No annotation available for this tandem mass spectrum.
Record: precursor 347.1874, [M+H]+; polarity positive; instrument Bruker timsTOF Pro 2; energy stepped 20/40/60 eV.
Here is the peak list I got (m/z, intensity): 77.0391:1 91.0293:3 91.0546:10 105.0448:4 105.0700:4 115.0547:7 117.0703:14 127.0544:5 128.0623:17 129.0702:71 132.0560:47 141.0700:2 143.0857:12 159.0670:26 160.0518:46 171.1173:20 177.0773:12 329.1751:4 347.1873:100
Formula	C21H22N4O
Smiles	Cn1cnc2c(C(=O)NC3C4CCC3Cc3ccccc3C4)ccnc21
